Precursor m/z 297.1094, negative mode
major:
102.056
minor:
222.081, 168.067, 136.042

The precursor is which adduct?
[M-H]-
Neutral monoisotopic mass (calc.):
298.1165
What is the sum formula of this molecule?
C13H18N2O6
Which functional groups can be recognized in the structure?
carboxylic acid, ester, methoxy, urea, furan
Proper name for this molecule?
3-[({[4-(methoxycarbonyl)-5-methylfuran-2-yl]methyl}carbamoyl)(methyl)amino]propanoic acid
Please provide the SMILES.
COC(=O)c1cc(CNC(=O)N(C)CCC(=O)O)oc1C
Which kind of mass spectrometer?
Bruker timsTOF Pro 2
Which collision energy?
20 eV
Collision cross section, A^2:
235.4
